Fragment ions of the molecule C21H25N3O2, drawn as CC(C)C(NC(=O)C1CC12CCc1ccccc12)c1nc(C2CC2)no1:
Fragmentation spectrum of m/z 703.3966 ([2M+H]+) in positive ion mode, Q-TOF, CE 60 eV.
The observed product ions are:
- (111.057 11) "C5H7N2O+"
- (129.071 11) "C10H9+"
- (143.087 41) "C11H11+"
- (171.082 100) "C12H11O+"
